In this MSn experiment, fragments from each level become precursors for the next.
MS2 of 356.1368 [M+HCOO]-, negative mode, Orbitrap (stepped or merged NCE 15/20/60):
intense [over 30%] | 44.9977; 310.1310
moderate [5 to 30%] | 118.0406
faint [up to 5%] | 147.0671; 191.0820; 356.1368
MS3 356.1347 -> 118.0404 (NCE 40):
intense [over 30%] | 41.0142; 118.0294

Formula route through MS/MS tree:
C17H18N5O4- -(C11H14N2O4)-> C6H4N3-
What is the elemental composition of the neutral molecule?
C16H17N5O2
Give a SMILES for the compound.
COc1ccc(CNC(=O)NCc2nnc3ccccn23)cc1
